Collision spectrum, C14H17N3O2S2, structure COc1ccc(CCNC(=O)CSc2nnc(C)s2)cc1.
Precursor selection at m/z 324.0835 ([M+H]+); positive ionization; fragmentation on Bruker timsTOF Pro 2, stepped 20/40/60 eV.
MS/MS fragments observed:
**large [over 30%]** 172.9845 [C5H5N2OS2+]
**medium [5 to 30%]** 69.0451	97.0399	105.0702 [C8H9+]	135.0809 [C9H11O+]	174.9804
**small [up to 5%]** 77.0387 [C6H5+]	79.0545 [C6H7+]	91.0546 [C7H7+]	101.0170 [C3H5N2S+]	103.0545 [C8H7+]	144.9894 [C4H5N2S2+]	324.0837 [C14H18N3O2S2+]
Collision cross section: 167.2
